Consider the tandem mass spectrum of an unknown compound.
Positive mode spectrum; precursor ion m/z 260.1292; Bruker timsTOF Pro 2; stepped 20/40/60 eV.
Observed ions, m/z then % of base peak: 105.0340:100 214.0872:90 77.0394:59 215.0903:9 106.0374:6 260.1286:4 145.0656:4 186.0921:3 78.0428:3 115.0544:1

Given [M+H]+, one obtains M = 260.1292 - 1.0073 = 259.1219 Da.
Q: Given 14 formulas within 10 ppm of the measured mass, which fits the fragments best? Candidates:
C8H17N7OS +1.5 ppm, 91%
C15H17NO3 +4.2 ppm, 94%
C9H18N5O2P +8.2 ppm, 94%
Tied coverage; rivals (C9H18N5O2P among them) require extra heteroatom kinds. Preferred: C15H17NO3, +4.2 ppm, RDBE 8.
Peak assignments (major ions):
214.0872 C13H12NO2+, loss of ethanol (C2H6O)
186.0921 C12H12NO+, loss of C3H6O2 (methyl acetate or propionic acid)
145.0656 C10H9O+, loss of C5H9NO2
105.0340 C7H5O+, loss of C8H13NO2; benzoyl
77.0394 C6H5+, loss of C9H13NO3; phenyl
Substructure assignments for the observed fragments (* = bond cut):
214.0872 *C(=O)C12CC(CN1C(=O)c1ccccc1)C2
186.0921 *C12CC(CN1C(=O)c1ccccc1)C2
105.0340 *C(=O)c1ccccc1
77.0394 *c1ccccc1
With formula C15H17NO3, the structure that explains the spectrum is CCOC(=O)C12CC(CN1C(=O)c1ccccc1)C2.
